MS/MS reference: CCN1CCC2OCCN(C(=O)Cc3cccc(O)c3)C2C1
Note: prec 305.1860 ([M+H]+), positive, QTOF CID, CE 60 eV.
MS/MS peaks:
strong (>30%): 107.0499 [C7H7O+]
medium (5-30%): 77.0395 [C6H5+] 79.0552 [C6H7+] 80.0504 [C5H6N+] 82.0661 [C5H8N+] 98.0975 [C6H12N+] 110.0969 [C7H12N+]
weak (<5%): 108.0811 [C7H10N+]
